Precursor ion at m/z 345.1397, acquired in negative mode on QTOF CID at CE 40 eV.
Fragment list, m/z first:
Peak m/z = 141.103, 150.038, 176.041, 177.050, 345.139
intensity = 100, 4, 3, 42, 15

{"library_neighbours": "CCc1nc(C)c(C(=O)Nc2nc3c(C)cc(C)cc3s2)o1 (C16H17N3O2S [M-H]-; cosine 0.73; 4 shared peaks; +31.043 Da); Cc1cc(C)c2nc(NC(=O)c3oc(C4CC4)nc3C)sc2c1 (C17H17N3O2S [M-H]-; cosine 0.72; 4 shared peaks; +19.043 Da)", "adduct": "[M-H]-", "neutral_mass": "346.1463", "formula": "C17H22N4O2S", "name": "4-(carbamoylmethyl)-N-(6-ethyl-1,3-benzothiazol-2-yl)piperidine-1-carboxamide", "smiles": "CCc1ccc2nc(NC(=O)N3CCC(CC(N)=O)CC3)sc2c1"}
